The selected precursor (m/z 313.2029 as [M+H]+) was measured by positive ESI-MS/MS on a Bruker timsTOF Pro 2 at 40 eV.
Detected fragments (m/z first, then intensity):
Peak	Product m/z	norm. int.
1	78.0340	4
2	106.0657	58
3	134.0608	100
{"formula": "C18H24N4O", "groups": "amide, pyridine, pyrazole", "smiles": "CC(C)(C)c1cc2n(n1)CCN(C(=O)CCc1ccccn1)C2"}
